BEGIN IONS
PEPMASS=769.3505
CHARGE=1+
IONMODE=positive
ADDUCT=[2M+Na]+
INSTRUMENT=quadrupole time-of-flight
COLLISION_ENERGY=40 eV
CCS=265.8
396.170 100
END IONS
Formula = C20H24FN3O3
Fragments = 396.170 C20H24FN3NaO3+
